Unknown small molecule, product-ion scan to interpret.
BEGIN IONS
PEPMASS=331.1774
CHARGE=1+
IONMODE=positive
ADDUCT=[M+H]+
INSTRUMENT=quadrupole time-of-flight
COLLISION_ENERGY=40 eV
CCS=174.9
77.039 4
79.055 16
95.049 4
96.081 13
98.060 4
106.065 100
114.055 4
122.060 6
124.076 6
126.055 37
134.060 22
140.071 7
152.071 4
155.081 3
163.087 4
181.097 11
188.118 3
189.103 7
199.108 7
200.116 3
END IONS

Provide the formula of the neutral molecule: C17H22N4O3. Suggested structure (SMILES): CCc1cccc(C(=O)N2CC(N3CC(C(=O)NC)CC3=O)C2)n1. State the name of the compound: 1-[1-(6-ethylpyridine-2-carbonyl)azetidin-3-yl]-N-methyl-5-oxopyrrolidine-3-carboxamide.
